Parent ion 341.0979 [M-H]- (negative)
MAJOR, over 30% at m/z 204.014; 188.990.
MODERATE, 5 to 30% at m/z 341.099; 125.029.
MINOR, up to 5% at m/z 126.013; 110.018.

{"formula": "C15H19FN2O4S", "smiles": "CCC(NS(=O)(=O)c1ccc(F)c(OC)c1)c1c(C)noc1C", "instrument": "Bruker timsTOF Pro 2", "collision_energy": "stepped 20/40/60 eV", "ccs": "172.0"}
